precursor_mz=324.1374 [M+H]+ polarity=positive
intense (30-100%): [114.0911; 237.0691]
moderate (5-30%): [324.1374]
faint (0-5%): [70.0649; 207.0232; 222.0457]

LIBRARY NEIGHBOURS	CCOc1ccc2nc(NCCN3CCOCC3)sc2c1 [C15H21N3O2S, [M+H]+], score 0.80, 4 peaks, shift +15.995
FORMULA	C15H21N3O3S
SMILES	COc1ccc(OC)c2sc(NCCN3CCOCC3)nc12
INSTRUMENT	Orbitrap ID-X
COLLISION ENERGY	30% (normalized)
